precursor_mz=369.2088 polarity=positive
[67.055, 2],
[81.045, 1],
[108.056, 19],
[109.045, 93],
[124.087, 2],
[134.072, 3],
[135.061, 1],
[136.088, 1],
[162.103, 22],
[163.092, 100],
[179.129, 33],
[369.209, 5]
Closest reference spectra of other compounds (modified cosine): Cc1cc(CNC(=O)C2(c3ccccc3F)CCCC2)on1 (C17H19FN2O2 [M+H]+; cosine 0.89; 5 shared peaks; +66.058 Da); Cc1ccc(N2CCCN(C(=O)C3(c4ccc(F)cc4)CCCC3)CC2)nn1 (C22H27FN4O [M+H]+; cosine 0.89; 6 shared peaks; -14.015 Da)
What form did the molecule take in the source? [M+H]+
So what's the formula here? C21H25FN4O
Fragmentation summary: 179.129 C9H15N4+, 163.092 C11H12F+, 162.103 C9H12N3+, 109.045 C7H6F+, 108.056 C5H6N3+
Motif-indicating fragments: 109.045 = fluorobenzyl
Canonical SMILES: O=C(NC1CCN(c2cccnn2)CC1)C1(c2ccccc2F)CCCC1
Instrument: Bruker timsTOF Pro 2
Collision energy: 40 eV
Collision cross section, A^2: 185.3
